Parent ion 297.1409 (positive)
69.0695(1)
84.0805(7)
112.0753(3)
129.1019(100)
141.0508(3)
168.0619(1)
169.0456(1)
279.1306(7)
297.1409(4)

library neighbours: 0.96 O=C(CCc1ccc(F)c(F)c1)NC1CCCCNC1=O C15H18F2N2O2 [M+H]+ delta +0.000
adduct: [M+H]+
formula: C15H18F2N2O2
smiles: O=C(CCc1cccc(F)c1F)NC1CCCCNC1=O
instrument: Orbitrap ID-X
collision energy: 20% (normalized)
